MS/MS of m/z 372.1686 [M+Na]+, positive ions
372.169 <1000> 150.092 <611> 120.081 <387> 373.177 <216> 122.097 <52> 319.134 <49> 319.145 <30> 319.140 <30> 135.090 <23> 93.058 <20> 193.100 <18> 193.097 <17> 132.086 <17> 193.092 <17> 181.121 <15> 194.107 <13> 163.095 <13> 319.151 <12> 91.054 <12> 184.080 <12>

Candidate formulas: C21H23N3O2 (+1.0 ppm), C11H24FN9OS (-4.2 ppm), C13H24FN5O5 (+9.3 ppm); 39 CHNOPSFCl formulas within 10 ppm. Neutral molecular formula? C21H23N3O2. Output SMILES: Cc1ccc(NC(=O)CCC(=O)N(CCC#N)c2ccccc2)c(C)c1. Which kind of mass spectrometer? Bruker timsTOF Pro 2. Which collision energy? 40 eV. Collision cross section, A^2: 190.6.
